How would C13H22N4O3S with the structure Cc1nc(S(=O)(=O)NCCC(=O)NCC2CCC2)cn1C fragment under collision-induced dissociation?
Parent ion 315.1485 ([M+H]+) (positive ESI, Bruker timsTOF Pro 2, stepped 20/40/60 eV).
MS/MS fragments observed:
315.149  1000 <C13H23N4O3S+> | 176.050  858 | 159.023  771 | 97.077  217 <C5H9N2+> | 177.038  207 | 230.060  139 <C8H12N3O3S+> | 188.050  133 <C6H10N3O2S+> | 95.061  97 <C5H7N2+> | 229.076  73 <C8H13N4O2S+> | 140.108  30 <C8H14NO+> | 219.080  23 <C8H15N2O3S+>
Ion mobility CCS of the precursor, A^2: 175.8
